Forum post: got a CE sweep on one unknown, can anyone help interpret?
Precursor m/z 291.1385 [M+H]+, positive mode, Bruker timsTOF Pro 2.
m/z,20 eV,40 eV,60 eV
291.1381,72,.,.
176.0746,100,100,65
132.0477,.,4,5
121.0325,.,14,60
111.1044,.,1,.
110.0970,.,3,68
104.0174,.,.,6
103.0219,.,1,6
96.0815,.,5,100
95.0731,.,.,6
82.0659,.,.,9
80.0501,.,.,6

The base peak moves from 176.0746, C7H14NO2S+, at the lowest energy to 96.0815, C6H10N+, at the highest.
fragments	176.0746 C7H14NO2S+, 121.0325 C4H9O2S+, 110.0970 C7H12N+, 96.0815 C6H10N+
formula	C12H22N2O4S
smiles	CC1CCN(CC(=O)N2CCOCC2)CCS1(=O)=O
